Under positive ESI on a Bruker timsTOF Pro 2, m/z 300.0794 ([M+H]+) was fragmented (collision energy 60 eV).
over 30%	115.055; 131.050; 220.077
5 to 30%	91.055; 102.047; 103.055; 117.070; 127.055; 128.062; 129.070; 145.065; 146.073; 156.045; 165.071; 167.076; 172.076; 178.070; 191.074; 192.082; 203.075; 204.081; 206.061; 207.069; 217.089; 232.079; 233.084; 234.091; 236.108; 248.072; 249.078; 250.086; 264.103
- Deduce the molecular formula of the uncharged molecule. C17H14ClNO2
- Annotated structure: Cc1cc(C=C(Cl)c2nc3ccccc3o2)cc(C)c1O
